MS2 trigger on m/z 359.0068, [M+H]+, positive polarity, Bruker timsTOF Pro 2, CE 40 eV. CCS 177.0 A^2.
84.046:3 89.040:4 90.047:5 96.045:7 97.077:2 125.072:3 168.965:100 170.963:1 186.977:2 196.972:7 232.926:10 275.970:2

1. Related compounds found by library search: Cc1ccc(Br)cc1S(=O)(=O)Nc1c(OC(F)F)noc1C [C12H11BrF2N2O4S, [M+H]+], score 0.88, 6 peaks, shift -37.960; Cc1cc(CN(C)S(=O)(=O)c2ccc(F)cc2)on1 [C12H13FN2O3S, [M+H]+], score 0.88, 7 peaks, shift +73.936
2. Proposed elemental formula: C13H15BrN2O3S
3. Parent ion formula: C13H16BrN2O3S+
4. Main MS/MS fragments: 232.926 C7H6BrO2S+; 168.965 C7H6Br+; 96.045 C5H6NO+
5. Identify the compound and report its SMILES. Cc1cc(CN(C)S(=O)(=O)c2cc(Br)ccc2C)on1
